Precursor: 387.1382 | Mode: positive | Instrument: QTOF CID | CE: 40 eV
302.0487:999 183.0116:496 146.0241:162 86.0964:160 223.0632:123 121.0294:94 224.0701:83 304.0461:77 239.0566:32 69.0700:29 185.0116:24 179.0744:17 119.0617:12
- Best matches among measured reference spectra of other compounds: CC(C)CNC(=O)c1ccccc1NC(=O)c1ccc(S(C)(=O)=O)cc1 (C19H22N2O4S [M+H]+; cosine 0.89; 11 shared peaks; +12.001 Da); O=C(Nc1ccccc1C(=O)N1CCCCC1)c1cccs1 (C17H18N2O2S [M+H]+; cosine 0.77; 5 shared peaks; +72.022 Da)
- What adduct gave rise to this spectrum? [M+H]+
- Which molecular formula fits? C20H22N2O4S
- Fragmentation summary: 302.0487 C15H12NO4S+; 223.0632 C14H9NO2+; 183.0116 C8H7O3S+; 146.0241 C8H4NO2+; 86.0964 C5H12N+
- Structure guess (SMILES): c1(C(=O)Nc2ccccc2C(=O)NC2CCCC2)ccc(S(C)(=O)=O)cc1
